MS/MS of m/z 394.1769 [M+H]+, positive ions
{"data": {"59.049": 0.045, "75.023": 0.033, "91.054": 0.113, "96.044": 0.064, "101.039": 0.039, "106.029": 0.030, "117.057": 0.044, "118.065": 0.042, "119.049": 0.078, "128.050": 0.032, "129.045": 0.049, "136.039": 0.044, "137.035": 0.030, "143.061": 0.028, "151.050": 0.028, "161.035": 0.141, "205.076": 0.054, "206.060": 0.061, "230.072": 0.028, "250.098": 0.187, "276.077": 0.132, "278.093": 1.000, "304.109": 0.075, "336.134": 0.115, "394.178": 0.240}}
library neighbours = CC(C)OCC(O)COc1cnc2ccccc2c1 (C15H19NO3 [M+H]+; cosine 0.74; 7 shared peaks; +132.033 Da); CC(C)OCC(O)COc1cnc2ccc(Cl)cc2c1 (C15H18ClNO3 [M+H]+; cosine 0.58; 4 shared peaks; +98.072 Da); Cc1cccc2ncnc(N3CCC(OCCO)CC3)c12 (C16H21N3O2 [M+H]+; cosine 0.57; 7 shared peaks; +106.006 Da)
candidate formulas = C11H28FN5O7S (+0.7 ppm), C19H24FN3O5 (-1.0 ppm), C22H23N3O4 (+2.0 ppm), C10H26F3N9S2 (-2.1 ppm), C12H21F6N7O (-4.0 ppm); 46 CHNOPSFCl formulas within 5 ppm
formula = C22H23N3O4
fragments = 336.134 C19H18N3O3+; 304.109 C18H14N3O2+; 278.093 C16H12N3O2+; 276.077 C16H10N3O2+; 250.098 C15H12N3O+
name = Erlotinib
smiles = C#Cc1cccc(Nc2ncnc3cc(OCCOC)c(OCCOC)cc23)c1
instrument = Orbitrap ID-X, MSn scans merged into one pseudo-MS2
collision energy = NCE 20/40/45/60 merged
